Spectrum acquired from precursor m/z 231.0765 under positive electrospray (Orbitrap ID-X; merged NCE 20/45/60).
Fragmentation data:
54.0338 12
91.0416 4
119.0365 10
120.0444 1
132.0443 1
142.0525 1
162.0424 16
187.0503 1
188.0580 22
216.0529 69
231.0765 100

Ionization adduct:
[M+H]+
Neutral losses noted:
CH3 (a methyl radical) to 216.0529
Formula:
C12H10N2O3
Any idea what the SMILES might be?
COc1ccccc1-c1ncc(C(=O)O)cn1
